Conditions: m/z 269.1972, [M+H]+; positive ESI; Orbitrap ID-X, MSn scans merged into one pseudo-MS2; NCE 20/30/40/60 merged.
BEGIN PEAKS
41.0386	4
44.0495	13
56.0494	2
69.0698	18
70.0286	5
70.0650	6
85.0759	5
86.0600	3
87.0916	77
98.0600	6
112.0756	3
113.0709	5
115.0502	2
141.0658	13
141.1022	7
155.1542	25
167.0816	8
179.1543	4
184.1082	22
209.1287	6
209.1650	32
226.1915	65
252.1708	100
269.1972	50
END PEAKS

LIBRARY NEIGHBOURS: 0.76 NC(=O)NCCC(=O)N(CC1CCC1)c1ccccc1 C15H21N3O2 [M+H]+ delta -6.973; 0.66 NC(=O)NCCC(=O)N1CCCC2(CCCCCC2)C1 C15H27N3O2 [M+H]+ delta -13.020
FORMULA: C13H24N4O2
FRAGMENTS: 252.1708 C13H22N3O2+; 226.1915 C12H24N3O+; 209.1650 C12H21N2O+; 184.1082 C8H14N3O2+; 155.1542 C9H19N2+; 87.0916 C4H11N2+; 69.0698 C5H9+; 44.0495 C2H6N+
SMILES: NC(=O)NCCC(=O)N1CCN(C2CCCC2)CC1
